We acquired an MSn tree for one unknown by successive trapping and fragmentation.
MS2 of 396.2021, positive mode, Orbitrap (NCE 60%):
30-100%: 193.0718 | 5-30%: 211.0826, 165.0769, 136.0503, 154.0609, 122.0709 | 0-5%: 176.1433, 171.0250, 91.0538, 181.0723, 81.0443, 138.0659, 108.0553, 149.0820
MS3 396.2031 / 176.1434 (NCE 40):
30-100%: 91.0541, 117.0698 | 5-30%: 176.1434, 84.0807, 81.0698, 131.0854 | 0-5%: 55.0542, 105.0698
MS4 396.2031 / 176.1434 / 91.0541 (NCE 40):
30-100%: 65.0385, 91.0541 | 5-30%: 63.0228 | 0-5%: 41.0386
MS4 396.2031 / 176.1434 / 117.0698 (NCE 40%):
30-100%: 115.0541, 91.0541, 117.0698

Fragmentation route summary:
C21H26N5O3+, minus C9H8N4O3 gives C12H18N+, minus C5H11N gives C7H7+
C21H26N5O3+, minus C9H8N4O3 gives C12H18N+, minus C3H9N gives C9H9+
1. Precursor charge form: [M+H]+
2. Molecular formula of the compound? C21H25N5O3
3. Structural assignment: c1ccccc1CC1CCCCN1C(=O)Cn1c(=O)c2c(ncn2C)n(C)c1=O
